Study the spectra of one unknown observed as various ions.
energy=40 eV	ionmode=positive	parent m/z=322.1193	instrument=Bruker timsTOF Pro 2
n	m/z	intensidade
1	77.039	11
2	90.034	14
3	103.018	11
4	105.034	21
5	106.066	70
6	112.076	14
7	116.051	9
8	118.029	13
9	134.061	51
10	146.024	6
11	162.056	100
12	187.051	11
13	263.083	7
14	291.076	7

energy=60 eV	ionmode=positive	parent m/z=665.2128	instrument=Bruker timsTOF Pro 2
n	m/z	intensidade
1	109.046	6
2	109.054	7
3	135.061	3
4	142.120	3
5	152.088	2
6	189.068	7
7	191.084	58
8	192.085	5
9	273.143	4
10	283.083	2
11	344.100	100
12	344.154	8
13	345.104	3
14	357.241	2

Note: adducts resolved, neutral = 321.1120 from 322.1193 as [M+H]+, 321.1118 from 665.2128 as [2M+Na]+.
Question: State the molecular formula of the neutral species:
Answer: C18H15N3O3
Question: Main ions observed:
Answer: from the [M+H]+ precursor, 162.056 C9H8NO2+, 134.061 C8H8NO+, 106.066 C7H8N+, 105.034 C7H5O+, 90.034 C6H4N+
Question: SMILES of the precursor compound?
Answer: CNC(=O)c1cccc(C(=O)Nc2cc(-c3ccccc3)on2)c1
